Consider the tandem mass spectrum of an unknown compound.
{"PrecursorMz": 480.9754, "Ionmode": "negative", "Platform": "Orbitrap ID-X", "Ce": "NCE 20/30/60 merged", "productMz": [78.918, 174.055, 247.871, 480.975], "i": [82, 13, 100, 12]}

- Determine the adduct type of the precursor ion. [M-H]-
- Neutral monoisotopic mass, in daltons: 481.9841
- Formula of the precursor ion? C19H19Br2N2O3-
- Which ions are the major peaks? 247.871 C6H4Br2N-; 174.055 C10H8NO2-; 78.918 Br-
- Label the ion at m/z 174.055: C10H8NO2-
- Which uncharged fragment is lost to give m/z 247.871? C13H15NO3
- Are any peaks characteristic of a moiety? 78.918 = bromide
- Neutral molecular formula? C19H20Br2N2O3
- Sum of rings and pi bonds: 10
- Key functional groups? urea; benzene ring; aryl bromide
- SMILES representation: CC1(C)OCC(NC(=O)Nc2ccc(Br)cc2Br)C(c2ccccc2)O1
